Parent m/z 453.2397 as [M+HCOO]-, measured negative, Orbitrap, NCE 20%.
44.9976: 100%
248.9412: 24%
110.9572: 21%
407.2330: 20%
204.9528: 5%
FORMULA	C25H32N2O3
PRECURSOR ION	C26H33N2O5-
FRAGMENTS	407.2330 C25H31N2O3-
